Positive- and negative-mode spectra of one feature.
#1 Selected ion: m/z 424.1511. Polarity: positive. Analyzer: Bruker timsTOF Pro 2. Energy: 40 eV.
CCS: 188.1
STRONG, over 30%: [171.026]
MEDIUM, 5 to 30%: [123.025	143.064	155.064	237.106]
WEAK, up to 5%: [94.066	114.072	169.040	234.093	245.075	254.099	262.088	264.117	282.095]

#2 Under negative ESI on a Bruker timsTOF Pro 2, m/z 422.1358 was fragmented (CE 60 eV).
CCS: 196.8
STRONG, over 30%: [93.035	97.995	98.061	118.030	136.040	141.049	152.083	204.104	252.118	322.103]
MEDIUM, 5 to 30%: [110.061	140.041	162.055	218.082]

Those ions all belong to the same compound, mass 423.1438 from 424.1511 as [M+H]+; 423.1431 from 422.1358 as [M-H]-.
1. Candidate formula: C20H23F2N3O3S
2. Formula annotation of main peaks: from the [M-H]- precursor, 252.118 C12H18N3OS-; 141.049 C6H9N2S-; 118.030 C7H4NO-; 97.995 C3H2N2S-; 93.035 C6H5O-
3. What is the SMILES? FC(F)Oc1ccccc1C(=O)N1CCCC(C(=O)Nc2nc(C(C)C)cs2)C1
